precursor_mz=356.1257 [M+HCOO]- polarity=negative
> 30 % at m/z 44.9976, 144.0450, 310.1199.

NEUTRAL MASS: 311.1270
FORMULA: C17H17N3O3
SMILES: Cc1noc(C)c1CC(=O)NCc1cc(-c2ccccc2)on1
INSTRUMENT: Orbitrap ID-X
COLLISION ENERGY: 15% (normalized)
